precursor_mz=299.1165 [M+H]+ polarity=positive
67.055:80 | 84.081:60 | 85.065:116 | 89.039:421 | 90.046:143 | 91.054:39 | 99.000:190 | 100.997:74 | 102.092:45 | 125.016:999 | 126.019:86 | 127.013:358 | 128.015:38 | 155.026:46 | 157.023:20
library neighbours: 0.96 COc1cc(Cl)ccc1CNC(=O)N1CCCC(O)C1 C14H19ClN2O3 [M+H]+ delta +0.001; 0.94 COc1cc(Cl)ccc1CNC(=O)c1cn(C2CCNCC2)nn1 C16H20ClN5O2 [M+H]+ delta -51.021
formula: C14H19ClN2O3
smiles: COc1cc(Cl)ccc1CNC(=O)NCC1CCCO1
instrument: Bruker timsTOF Pro 2
collision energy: 60 eV
ccs: 168.1
